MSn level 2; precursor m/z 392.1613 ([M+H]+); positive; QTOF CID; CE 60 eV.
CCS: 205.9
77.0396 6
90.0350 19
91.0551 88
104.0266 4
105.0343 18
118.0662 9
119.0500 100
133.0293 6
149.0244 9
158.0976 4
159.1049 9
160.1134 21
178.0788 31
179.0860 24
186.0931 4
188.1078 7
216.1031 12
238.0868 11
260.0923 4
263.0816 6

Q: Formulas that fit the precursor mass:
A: C22H21N3O4 (+2.1 ppm), C13H28Cl2FN5O3 (-3.3 ppm), C22H21F4NO (-4.9 ppm); 112 CHNOPSFCl formulas within 10 ppm
Q: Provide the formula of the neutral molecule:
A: C22H21N3O4
Q: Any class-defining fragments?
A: 105.0343 = benzoyl, 77.0396 = phenyl
Q: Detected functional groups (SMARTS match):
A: carboxylic acid; amide; benzene ring; piperidine
Q: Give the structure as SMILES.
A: Cc1ccc(-c2nnc(-c3ccc(C(=O)N4CCCCC4C(=O)O)cc3)o2)cc1
